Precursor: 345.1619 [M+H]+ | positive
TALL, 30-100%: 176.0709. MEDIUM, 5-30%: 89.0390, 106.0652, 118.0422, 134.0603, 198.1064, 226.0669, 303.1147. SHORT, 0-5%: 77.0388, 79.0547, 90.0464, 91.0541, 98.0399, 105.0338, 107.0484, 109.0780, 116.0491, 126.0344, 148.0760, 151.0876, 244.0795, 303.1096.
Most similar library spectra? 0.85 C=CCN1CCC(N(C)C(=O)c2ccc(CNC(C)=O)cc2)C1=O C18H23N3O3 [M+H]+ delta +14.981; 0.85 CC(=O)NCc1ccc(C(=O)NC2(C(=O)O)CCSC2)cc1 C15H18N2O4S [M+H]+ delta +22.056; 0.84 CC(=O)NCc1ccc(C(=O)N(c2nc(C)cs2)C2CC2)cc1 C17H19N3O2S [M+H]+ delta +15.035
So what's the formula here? C19H21FN2O3
Proposed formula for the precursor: C19H22FN2O3+
MS2 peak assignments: 176.0709 C10H10NO2+; 106.0652 C7H8N+; 89.0390 C7H5+
Identify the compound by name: 4-(acetamidomethyl)-N-[5-fluoro-2-(propan-2-yloxy)phenyl]benzamide
Structure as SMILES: CC(=O)NCc1ccc(C(=O)Nc2cc(F)ccc2OC(C)C)cc1
Instrument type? Bruker timsTOF Pro 2
Collision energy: 20/40/60 eV combined
CCS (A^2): 186.1
